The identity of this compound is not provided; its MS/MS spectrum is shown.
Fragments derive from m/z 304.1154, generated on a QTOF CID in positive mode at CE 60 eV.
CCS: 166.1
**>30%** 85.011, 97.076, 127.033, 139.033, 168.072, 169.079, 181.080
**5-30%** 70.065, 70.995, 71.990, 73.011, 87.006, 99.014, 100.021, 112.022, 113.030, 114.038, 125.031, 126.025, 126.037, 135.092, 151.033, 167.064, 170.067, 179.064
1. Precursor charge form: [M+H]+
2. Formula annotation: C12H21N3O2S2
3. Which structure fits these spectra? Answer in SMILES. CCCS(=O)(=O)NCCc1csc(N2CCCC2)n1
